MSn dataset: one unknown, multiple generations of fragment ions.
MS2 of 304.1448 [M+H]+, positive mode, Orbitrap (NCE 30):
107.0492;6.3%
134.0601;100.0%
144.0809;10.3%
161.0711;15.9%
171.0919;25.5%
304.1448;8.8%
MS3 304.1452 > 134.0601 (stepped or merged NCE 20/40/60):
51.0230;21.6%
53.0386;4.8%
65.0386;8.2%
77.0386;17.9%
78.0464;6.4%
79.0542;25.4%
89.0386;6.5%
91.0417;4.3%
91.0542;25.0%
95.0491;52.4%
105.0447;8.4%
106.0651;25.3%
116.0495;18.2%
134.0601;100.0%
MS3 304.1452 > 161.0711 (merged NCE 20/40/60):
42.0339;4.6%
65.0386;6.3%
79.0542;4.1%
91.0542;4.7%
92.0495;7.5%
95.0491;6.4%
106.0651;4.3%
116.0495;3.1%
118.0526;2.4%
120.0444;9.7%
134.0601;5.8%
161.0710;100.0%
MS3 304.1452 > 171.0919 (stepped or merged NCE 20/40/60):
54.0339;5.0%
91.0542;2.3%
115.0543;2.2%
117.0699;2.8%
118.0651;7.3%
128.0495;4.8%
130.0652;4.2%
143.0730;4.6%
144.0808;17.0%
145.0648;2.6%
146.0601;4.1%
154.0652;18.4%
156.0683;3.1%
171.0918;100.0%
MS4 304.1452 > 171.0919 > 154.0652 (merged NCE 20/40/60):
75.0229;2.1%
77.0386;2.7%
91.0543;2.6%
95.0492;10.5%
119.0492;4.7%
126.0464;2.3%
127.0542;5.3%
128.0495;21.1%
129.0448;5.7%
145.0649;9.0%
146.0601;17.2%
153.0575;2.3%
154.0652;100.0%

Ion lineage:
C19H18N3O+ -(C11H10N2)-> C8H8NO+
C19H18N3O+ -(C10H9N)-> C9H9N2O+
C19H18N3O+ -(C8H7NO)-> C11H11N2+ -(H3N)-> C11H8N+
1. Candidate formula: C19H17N3O
2. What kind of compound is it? Organoheterocyclic compounds > Indoles and derivatives > Pyridoindoles
3. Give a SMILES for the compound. c1cccc2c3c([nH]c12)C1N(CC3)C(=O)c2ccccc2N1C
4. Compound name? Evodiamine
5. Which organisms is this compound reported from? Tetradium ruticarpum, Zanthoxylum rhetsum
